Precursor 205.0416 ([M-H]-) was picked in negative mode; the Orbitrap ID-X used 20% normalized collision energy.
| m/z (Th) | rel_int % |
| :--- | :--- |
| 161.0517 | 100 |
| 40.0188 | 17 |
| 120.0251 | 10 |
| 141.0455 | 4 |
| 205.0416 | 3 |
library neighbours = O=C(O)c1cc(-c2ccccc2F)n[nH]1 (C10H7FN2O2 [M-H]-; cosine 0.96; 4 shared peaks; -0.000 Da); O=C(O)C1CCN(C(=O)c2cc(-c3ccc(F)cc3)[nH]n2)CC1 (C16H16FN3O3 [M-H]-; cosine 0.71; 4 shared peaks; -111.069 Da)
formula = C10H7FN2O2
precursor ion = C10H6FN2O2-
fragments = 161.0517 C9H6FN2-, 141.0455 C9H5N2-
smiles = c1cc(-c2cc(C(=O)O)[nH]n2)ccc1F
